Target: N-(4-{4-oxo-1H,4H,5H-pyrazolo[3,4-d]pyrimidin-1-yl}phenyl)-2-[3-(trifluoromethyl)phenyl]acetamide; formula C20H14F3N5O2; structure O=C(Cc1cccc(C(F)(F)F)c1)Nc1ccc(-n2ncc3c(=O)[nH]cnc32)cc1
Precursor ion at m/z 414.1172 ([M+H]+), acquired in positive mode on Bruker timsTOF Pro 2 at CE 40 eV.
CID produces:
167.031 100 C9H5F2O+
359.113 45
173.083 23
159.042 23 C8H6F3+
360.104 20
201.078 16
228.089 13
387.107 13
174.070 10
319.100 9
339.106 8
227.081 6
394.113 5 C20H14F2N5O2+
347.097 5
327.088 5 C19H11N4O2+
414.118 5 C20H15F3N5O2+
341.103 5
299.093 4
291.105 4
370.080 3
Collision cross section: 204.1
